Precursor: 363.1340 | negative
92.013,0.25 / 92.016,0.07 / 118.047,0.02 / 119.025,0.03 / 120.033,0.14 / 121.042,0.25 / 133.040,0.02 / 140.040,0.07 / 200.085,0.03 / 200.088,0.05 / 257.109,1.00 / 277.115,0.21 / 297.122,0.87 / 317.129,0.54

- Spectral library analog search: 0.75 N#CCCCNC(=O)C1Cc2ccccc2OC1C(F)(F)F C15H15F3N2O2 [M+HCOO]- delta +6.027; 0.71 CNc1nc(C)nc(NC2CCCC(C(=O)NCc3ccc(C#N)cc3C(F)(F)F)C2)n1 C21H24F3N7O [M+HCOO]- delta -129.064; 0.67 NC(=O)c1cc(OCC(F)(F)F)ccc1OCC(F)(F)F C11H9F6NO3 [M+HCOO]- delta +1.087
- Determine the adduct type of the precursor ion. [M+HCOO]-
- Which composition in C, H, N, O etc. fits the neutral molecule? C15H18F4N2O
- Which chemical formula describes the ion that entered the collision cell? C16H19F4N2O3-
- Fragment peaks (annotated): 317.129 C15H17F4N2O-; 297.122 C15H16F3N2O-; 277.115 C15H15F2N2O-; 257.109 C15H14FN2O-; 200.088 C13H11FN-; 92.013 C5H2NO-
- What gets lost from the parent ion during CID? CH2O2 (formic acid from the adduct) to 317.129
- Can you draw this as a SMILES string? Cc1cc(F)ccc1CCNC(=O)C1CNCC1C(F)(F)F
- Compound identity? (3S,4S)-N-[2-(4-fluoro-2-methylphenyl)ethyl]-4-(trifluoromethyl)pyrrolidine-3-carboxamide
- Which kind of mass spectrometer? Bruker timsTOF Pro 2
- Energy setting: 20/40/60 eV combined
- CCS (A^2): 178.2
